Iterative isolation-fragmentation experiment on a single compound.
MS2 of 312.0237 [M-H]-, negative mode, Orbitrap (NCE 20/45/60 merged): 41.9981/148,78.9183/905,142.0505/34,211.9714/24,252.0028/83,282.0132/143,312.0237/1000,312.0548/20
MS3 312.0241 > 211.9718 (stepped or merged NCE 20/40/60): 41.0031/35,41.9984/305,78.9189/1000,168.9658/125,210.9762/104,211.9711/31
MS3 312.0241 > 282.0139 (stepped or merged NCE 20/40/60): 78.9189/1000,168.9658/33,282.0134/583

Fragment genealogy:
C13H15BrNO3- -(C5H8O2)-> C8H7BrNO-
C13H15BrNO3- -(CH2O)-> C12H13BrNO2-
Q: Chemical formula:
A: C13H16BrNO3
Q: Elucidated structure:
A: Cc1c(Br)cccc1C(=O)NC1(CO)CCOC1
